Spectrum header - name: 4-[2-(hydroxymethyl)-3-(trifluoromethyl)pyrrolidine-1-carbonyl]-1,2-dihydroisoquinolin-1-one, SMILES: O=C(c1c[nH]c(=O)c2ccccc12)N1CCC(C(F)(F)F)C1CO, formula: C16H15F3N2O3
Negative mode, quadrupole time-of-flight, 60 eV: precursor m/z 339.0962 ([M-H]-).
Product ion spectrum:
+++ [30-100%]: [143.0376 [C9H5NO-] 144.0453 [C9H6NO-] 169.0409 [C10H5N2O-]]
++ [5-30%]: [172.0400 [C10H6NO2-] 193.0402 [C12H5N2O-] 194.0611 206.0567 220.0642 [C14H8N2O-] 221.0716 [C14H9N2O-] 248.0587]
+ [0-5%]: [171.0320 [C10H5NO2-] 219.0571]
Ion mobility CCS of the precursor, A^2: 173.6
